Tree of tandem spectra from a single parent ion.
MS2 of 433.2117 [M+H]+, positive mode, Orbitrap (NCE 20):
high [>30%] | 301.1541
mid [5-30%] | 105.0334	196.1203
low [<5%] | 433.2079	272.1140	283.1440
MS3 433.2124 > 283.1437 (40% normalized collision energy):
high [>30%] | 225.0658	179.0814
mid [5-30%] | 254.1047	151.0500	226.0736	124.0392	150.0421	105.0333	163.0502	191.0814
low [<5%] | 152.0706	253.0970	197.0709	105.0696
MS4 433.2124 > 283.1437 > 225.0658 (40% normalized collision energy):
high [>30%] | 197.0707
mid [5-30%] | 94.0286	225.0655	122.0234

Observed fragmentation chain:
C26H29N2O4+ -(C9H10O2)-> C17H19N2O2+ -(C4H10)-> C13H9N2O2+
- Provide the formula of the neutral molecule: C26H28N2O4
- SMILES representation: N(C(=O)CCc1ccccc1)c1cc(OCC)c(NC(=O)c2ccccc2)cc1OCC
